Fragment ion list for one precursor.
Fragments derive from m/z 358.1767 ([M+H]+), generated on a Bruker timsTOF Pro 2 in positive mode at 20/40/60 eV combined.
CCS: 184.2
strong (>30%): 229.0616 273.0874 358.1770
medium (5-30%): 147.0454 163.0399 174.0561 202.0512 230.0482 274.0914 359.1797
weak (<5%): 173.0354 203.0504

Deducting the [M+H]+ adduct from the precursor gives 358.1767 - 1.0073 = 357.1694 Da.
The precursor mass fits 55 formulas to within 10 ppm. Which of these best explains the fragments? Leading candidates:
C19H23N3O4 +1.6 ppm, 90%
C14H24ClN7O2 +4.0 ppm, 71%
C13H24N7O3P +4.5 ppm, 69%
C10H22F3N9S +6.5 ppm, 68%
Consensus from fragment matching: C19H23N3O4 (+1.6 ppm error, RDBE 10).
Reading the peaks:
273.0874 C14H13N2O4+, loss of C5H11N
230.0482 C12H8NO4+, loss of C7H16N2
229.0616 C12H9N2O3+, loss of C7H15NO
202.0512 C11H8NO3+, loss of C8H16N2O
174.0561 C10H8NO2+, loss of C9H16N2O2
173.0354 C9H5N2O2+, loss of C10H19NO2
Fragment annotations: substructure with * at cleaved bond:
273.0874 *CCNC(=O)c1ncoc1-c1ccc2c(c1)OCCO2
230.0482 *C(=O)c1ncoc1-c1ccc2c(c1)OCCO2
202.0512 *c1ncoc1-c1ccc2c(c1)OCCO2
Compound: N-{2-[cyclopropyl(ethyl)amino]ethyl}-5-(2,3-dihydro-1,4-benzodioxin-6-yl)-1,3-oxazole-4-carboxamide. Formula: C19H23N3O4. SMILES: CCN(CCNC(=O)c1ncoc1-c1ccc2c(c1)OCCO2)C1CC1.
